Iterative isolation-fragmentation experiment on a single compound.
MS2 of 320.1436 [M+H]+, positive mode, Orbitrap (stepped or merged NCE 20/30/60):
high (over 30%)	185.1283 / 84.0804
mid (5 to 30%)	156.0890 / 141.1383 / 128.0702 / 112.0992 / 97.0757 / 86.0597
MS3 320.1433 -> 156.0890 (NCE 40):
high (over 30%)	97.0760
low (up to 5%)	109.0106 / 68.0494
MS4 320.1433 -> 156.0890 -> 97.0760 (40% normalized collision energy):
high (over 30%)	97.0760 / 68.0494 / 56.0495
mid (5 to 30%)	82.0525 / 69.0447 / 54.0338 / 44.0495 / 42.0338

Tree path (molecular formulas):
C16H22N3O2S+ -(C9H10NS)-> C7H12N2O2+ -(C2H3O2)-> C5H9N2+
Question: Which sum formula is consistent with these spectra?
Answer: C16H21N3O2S
Question: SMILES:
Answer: CC(c1nc2ccccc2s1)N1CCN(CCC(=O)O)CC1
